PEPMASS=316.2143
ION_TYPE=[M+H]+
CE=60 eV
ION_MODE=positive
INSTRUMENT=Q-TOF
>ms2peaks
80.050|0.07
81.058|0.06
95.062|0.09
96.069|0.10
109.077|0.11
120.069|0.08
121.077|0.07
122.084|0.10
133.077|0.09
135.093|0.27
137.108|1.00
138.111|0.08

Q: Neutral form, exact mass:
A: 315.2059
Q: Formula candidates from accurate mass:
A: C15H30N3O2P (-1.7 ppm), C9H27ClFN9 (+2.6 ppm), C17H25N5O (+3.5 ppm), C11H27F2N5O3 (-3.7 ppm), C17H33NS2 (+5.0 ppm); 10 CHNOPSFCl formulas within 10 ppm
Q: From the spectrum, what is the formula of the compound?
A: C17H25N5O
Q: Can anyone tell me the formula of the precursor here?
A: C17H26N5O+
Q: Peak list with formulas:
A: 137.108 C8H13N2+; 135.093 C8H11N2+; 133.077 C8H9N2+; 122.084 C7H10N2+; 120.069 C7H8N2+; 109.077 C6H9N2+; 96.069 C5H8N2+; 95.062 C5H7N2+
Q: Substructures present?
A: amide, imidazole, pyrazole
Q: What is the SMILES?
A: Cc1cn2c(n1)CCC(NC(=O)C(C)c1c(C)nn(C)c1C)C2
